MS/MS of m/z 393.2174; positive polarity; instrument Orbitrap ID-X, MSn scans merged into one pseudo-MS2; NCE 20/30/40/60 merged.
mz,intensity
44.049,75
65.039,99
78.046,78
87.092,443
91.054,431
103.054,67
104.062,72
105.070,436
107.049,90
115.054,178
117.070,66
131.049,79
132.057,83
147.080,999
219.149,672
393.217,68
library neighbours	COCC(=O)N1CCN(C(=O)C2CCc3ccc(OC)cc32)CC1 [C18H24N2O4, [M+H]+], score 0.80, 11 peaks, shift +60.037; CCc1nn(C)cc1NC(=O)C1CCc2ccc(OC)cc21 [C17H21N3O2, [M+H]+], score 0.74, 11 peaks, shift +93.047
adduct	[M+H]+
candidate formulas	C15H30FN6O3P (+0.1 ppm), C24H28N2O3 (+0.3 ppm), C11H31Cl2FN10 (+1.8 ppm), C20H32F3O2P (+2.4 ppm); 33 CHNOPSFCl formulas within 5 ppm
formula	C24H28N2O3
smiles	COc1cccc2c1C(C(=O)N1CCN(C(=O)Cc3ccccc3C)CC1)CC2
